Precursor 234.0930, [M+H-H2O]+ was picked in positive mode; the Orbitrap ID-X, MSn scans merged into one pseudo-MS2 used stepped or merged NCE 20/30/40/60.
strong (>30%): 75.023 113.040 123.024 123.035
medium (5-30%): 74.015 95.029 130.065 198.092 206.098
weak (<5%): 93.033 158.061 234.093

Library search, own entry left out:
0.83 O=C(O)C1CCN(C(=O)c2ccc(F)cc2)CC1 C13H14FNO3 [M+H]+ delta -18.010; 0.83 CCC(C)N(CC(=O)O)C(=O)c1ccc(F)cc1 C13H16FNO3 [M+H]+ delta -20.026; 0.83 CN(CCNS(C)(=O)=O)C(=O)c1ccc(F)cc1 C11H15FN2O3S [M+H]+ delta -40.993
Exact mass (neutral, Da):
251.0958
Candidate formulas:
C6H14FN7OS (-0.7 ppm), C13H14FNO3 (+2.1 ppm), C10H19Cl2N3 (+2.7 ppm), C8H18ClN5S (-3.4 ppm), C9H13N7S (+3.9 ppm); 7 CHNOPSFCl formulas within 5 ppm
What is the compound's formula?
C13H14FNO3
Molecular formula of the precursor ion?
C13H13FNO2+
Translate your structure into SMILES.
O=C(O)C1CCCN(C(=O)c2ccc(F)cc2)C1
